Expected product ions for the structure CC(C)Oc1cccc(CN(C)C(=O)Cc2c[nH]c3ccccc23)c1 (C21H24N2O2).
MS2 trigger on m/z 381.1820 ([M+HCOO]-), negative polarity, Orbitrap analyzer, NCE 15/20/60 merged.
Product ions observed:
44.9977	42
93.0341	9
106.0419	2
130.0656	4
136.0762	7
146.0606	7
293.1291	2
335.1765	100
